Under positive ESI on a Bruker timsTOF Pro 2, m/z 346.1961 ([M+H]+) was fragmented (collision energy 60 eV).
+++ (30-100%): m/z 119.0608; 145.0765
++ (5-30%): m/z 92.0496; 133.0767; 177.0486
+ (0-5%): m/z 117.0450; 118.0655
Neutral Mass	345.1875
Candidate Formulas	C24H24FN (-1.3 ppm), C19H27N3OS (+3.9 ppm), C13H30Cl2FN5 (+7.5 ppm); 35 CHNOPSFCl formulas within 10 ppm
Formula	C19H27N3OS
Fragments	145.0765 C9H9N2+; 119.0608 C7H7N2+; 92.0496 C6H6N+
Rdbe	8
Smiles	CC1(C)CCC(NC(=O)CSCc2cn3cc(C)ccc3n2)CC1
Name	N-(4,4-dimethylcyclohexyl)-2-[({6-methylimidazo[1,2-a]pyridin-2-yl}methyl)sulfanyl]acetamide
